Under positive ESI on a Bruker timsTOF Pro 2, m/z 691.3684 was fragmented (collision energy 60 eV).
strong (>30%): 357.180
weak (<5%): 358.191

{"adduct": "[2M+Na]+", "formula": "C18H26N2O4", "rdbe": "7"}
